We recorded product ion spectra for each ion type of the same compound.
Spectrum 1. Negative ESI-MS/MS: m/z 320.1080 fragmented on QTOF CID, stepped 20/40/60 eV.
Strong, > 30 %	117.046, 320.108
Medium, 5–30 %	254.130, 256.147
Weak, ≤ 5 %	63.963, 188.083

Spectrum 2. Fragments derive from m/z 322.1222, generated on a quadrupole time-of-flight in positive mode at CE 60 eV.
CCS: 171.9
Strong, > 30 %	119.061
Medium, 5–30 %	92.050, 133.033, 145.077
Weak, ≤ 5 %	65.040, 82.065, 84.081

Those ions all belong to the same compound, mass 321.1153 from 320.1080 as [M-H]-; 321.1149 from 322.1222 as [M+H]+.
Q: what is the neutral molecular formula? C15H19N3O3S. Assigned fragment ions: from the [M-H]- precursor, 256.147 C15H18N3O-, 254.130 C15H16N3O-, 188.083 C10H10N3O-, 117.046 C7H5N2-, 63.963 O2S-. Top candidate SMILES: CC(C(=O)NCC1CCS(=O)(=O)C1)n1cnc2ccccc21.
